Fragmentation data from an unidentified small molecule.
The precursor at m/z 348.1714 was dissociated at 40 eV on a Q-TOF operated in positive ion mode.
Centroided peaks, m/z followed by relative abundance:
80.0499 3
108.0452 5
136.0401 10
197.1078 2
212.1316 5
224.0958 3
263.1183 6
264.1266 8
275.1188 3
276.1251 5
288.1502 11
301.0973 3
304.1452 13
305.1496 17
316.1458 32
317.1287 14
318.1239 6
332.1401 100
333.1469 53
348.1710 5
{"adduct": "[M+H]+", "formula": "C21H21N3O2", "name": "N-[4'-(dimethylamino)-[1,1'-biphenyl]-3-yl]-1-methyl-2-oxo-1,2-dihydropyridine-4-carboxamide", "smiles": "c1cc(-c2cccc(NC(=O)c3ccn(C)c(=O)c3)c2)ccc1N(C)C"}
